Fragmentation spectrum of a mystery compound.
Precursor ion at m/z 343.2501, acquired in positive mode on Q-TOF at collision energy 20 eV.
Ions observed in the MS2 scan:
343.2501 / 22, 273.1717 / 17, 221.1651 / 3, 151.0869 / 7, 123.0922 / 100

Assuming [M+H]+, subtracting the adduct gives 343.2501 - 1.0073 = 342.2428 Da for the neutral.
Even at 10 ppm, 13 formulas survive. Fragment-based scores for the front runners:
C17H31FN4O2 -0.8 ppm, 87%
C18H35N2O2P -2.3 ppm, 87%
C20H30N4O +2.5 ppm, 100%
C13H27FN10 +7.0 ppm, 79%
C17H34N4OS -7.3 ppm, 87%
The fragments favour C20H30N4O (+2.5 ppm; RDBE 8).
Product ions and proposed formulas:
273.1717 C15H21N4O+, loss of C5H10
151.0869 C8H11N2O+, loss of C12H20N2
123.0922 C7H11N2+, loss of C13H20N2O
Cleaved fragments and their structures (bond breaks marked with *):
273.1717 *Nc1cccc(C(=O)NC(C)(C)c2cnn(C)c2)c1C
151.0869 *NC(=O)c1cccc(N*)c1C
123.0922 *C(C)(C)c1cnn(C)c1
The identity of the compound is Cc1c(NC(C)C(C)C)cccc1C(=O)NC(C)(C)c1cnn(C)c1, formula C20H30N4O.
